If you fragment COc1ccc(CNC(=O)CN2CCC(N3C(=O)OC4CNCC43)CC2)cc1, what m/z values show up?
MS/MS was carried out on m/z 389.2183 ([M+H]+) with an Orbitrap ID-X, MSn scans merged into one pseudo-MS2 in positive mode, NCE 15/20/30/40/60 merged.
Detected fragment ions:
medium, 5 to 30%: 68.049 [C4H6N+] / 78.046 [C6H6+] / 91.054 [C7H7+] / 95.049 [C6H7O+] / 181.097 [C9H13N2O2+] / 224.139 [C11H18N3O2+]
strong, over 30%: 121.065 [C8H9O+] / 389.218 [C20H29N4O4+]
